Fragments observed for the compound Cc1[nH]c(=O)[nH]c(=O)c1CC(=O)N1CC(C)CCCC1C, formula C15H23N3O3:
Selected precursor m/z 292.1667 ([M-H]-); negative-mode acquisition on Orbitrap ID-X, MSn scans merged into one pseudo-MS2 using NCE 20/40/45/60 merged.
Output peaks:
    peak_mz rel_int (%)  annotation
    292.167         100 C15H22N3O3-
    165.030           6   C7H5N2O3-
    138.043           2   C6H6N2O2-
    122.025           3    C6H4NO2-
     94.030           2
     41.998          34        CNO-
